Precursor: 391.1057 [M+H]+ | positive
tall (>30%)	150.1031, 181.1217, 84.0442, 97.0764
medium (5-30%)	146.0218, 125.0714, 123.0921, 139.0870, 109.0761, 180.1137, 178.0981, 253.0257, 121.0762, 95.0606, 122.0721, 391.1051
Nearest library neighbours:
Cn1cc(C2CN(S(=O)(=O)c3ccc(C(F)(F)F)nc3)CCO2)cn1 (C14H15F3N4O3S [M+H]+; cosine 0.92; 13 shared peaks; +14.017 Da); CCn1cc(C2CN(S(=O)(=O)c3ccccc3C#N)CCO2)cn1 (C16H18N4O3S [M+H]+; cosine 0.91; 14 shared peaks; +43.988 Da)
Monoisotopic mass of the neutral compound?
390.0973
Formula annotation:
C15H17F3N4O3S
What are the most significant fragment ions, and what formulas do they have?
150.1031 C8H12N3+, 146.0218 C6H3F3N+, 139.0870 C7H11N2O+, 125.0714 C6H9N2O+, 123.0921 C7H11N2+, 109.0761 C6H9N2+, 97.0764 C5H9N2+, 84.0442 C4H6NO+
What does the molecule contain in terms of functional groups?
sulfonamide; pyridine; morpholine; pyrazole; trifluoromethyl
Molecular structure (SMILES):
CCn1cc(C2CN(S(=O)(=O)c3ccc(C(F)(F)F)nc3)CCO2)cn1
Best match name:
2-(1-ethyl-1H-pyrazol-4-yl)-4-{[6-(trifluoromethyl)pyridin-3-yl]sulfonyl}morpholine
Instrument:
Bruker timsTOF Pro 2
Collision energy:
40 eV
Collision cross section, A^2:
188.9
